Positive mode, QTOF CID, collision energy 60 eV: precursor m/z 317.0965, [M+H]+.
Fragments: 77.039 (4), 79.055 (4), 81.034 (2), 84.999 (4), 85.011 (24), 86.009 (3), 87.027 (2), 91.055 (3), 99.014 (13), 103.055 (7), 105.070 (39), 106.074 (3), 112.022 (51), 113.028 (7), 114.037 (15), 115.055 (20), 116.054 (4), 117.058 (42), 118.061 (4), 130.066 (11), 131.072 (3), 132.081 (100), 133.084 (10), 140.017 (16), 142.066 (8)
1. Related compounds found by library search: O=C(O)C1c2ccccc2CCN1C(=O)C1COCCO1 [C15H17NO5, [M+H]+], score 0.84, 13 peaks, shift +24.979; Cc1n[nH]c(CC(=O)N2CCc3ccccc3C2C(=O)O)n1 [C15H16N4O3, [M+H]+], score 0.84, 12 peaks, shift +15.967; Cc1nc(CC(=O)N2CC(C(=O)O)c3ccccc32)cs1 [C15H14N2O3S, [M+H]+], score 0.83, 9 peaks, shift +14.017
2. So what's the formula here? C16H16N2O3S
3. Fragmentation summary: 132.081 C9H10N+; 117.058 C8H7N+; 112.022 C5H6NS+
4. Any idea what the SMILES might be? CCc1ncsc1C(=O)N1CCc2ccccc2C1C(=O)O
